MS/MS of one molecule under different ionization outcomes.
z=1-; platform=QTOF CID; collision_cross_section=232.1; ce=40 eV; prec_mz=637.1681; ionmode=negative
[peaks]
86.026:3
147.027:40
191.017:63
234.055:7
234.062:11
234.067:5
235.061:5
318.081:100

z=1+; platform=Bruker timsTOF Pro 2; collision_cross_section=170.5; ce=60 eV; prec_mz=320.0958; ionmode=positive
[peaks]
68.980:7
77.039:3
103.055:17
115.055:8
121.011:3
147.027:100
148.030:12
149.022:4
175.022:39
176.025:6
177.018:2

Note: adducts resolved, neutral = 319.0877 from 637.1681 as [2M-H]-; 319.0885 from 320.0958 as [M+H]+.
formula	C16H17NO4S
fragments	from the [M+H]+ precursor, 175.022 C10H7OS+; 147.027 C9H7S+; 77.039 C6H5+
smiles	Cc1c(C(=O)N2CCOC(CC(=O)O)C2)sc2ccccc12
